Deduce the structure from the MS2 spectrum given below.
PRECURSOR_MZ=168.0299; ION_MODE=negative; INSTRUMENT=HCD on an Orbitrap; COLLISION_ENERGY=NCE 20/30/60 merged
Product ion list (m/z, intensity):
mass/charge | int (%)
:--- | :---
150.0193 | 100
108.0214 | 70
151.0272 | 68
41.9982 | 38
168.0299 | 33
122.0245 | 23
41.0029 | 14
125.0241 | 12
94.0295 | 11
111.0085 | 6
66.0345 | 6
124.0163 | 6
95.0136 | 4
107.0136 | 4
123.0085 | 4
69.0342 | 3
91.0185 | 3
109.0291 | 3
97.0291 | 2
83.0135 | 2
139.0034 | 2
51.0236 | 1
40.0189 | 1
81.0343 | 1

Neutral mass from [M-H]-: 168.0299 + 1.0073 = 169.0372 Da.
2 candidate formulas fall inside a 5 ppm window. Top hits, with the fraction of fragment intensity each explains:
C5H9F2NOS -0.7 ppm, 68%
C7H7NO4 -2.0 ppm, 100%
Under C7H7NO4, m/z 108.0214 reads as C6H4O2-; under C5H9F2NOS it has no valid formula.
Scoring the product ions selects C7H7NO4 (mass error -2.0 ppm, RDBE 5).
Main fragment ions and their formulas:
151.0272 C7H5NO3-, loss of HO
150.0193 C7H4NO3-, loss of water (H2O)
122.0245 C6H4NO2-, loss of CH2O2
108.0214 C6H4O2-, loss of CH2NO2
107.0136 C6H3O2-, loss of CH3NO2
41.9982 CNO-, loss of C6H6O3; cyanate
The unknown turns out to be Didox; its formula is C7H7NO4 and its SMILES is O=C(NO)c1ccc(O)c(O)c1.
What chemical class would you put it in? Benzoic acids and derivatives
